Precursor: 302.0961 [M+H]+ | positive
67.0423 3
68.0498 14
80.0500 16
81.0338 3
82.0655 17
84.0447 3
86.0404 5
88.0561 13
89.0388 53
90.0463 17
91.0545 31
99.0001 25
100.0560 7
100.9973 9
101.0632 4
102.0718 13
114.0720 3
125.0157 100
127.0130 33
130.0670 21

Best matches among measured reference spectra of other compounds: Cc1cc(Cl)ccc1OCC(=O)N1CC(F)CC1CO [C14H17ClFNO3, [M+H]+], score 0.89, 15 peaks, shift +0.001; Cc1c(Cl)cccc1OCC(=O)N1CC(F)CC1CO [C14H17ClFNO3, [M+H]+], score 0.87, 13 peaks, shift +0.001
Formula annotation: C14H17ClFNO3
Which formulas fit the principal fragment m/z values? 130.0670 C6H9FNO+; 125.0157 C7H6Cl+; 99.0001 C5H4Cl+; 91.0545 C7H7+; 90.0463 C7H6+; 89.0388 C7H5+; 82.0655 C5H8N+; 80.0500 C5H6N+
SMILES: Cc1cc(OCC(=O)N2CC(F)CC2CO)ccc1Cl
MS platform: Bruker timsTOF Pro 2
CE: 60 eV
Collision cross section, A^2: 170.0
